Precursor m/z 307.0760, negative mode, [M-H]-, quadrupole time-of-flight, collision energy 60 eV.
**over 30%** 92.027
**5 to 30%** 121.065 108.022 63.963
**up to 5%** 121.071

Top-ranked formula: C14H16N2O4S. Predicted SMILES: CCOc1ccc(S(=O)(=O)Nc2nocc2C2CC2)cc1.
